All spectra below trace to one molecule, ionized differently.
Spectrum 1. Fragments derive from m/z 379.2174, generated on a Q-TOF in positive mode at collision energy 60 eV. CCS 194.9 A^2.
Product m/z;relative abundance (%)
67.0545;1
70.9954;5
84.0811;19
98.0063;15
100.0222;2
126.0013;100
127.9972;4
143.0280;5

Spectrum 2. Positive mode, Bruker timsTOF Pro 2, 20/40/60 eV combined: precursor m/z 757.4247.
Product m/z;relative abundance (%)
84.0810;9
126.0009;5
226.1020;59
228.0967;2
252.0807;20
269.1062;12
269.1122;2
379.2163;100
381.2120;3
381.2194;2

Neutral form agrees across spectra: 378.2101 from 379.2174 as [M+H]+, 378.2087 from 757.4247 as [2M+H]+.
- Top-ranked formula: C19H30N4O2S
- What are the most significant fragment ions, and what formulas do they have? from the [2M+H]+ precursor, 379.2163 C19H31N4O2S+; 269.1062 C11H17N4O2S+; 226.1020 C10H16N3OS+; 126.0009 C5H4NOS+; 84.0810 C5H10N+
- Can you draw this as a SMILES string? Cc1ncsc1C(=O)NC1CCN(C(=O)NC2CCCCCCC2)CC1
